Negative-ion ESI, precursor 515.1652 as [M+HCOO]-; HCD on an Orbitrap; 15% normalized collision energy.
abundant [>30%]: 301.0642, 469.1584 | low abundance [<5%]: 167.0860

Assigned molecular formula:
C28H26N2O3S
Functional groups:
amide, sulfonamide, benzene ring
Assigned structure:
O=C(Nc1ccc(S(=O)(=O)NCCc2ccccc2)cc1)C(c1ccccc1)c1ccccc1
Substance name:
2,2-diphenyl-N-(4-{[(2-phenylethyl)amino]sulfonyl}phenyl)acetamide
